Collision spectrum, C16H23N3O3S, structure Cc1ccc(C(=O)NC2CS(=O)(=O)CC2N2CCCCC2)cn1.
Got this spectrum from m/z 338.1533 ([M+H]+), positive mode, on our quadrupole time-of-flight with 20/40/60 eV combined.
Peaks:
86.097 24;
92.050 43;
119.061 42;
120.045 58;
138.128 5;
253.065 58;
255.064 4;
338.154 100
